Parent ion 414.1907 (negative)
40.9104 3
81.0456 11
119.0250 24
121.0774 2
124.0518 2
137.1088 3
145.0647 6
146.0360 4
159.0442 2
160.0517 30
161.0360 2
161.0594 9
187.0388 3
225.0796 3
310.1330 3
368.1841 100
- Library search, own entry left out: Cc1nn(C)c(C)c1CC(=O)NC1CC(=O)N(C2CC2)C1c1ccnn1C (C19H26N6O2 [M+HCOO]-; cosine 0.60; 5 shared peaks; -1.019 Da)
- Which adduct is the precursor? [M+HCOO]-
- Give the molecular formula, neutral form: C18H23N7O2
- Top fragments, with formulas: 368.1841 C18H22N7O2-; 160.0517 C8H6N3O-; 81.0456 C4H5N2-
- Annotation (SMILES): COc1ccc(NC(=O)c2cnn(C(C)(C)C)c2C)cc1-n1nnnc1C
- Which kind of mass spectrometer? Orbitrap ID-X
- CE: stepped or merged NCE 15/20/60
